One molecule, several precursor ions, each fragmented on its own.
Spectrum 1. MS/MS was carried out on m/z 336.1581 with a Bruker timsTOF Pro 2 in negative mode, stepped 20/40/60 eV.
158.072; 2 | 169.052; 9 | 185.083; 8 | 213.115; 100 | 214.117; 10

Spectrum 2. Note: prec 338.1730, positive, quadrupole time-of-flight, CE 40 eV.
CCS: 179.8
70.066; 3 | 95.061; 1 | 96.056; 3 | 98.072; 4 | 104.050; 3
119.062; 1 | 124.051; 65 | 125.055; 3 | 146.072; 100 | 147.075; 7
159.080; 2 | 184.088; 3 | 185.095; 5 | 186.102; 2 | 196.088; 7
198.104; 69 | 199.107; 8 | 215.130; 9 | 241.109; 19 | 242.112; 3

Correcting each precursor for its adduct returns 337.1654 from 336.1581 as [M-H]-, 337.1657 from 338.1730 as [M+H]+.
Neutral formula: C17H19N7O. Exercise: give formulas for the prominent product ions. from the [M-H]- precursor, 213.115 C12H13N4-; 185.083 C10H9N4-; 169.052 C9H5N4-. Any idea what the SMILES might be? Cn1ccc(NC(=O)N2CCCC2c2nc(-c3ccccc3)n[nH]2)n1.
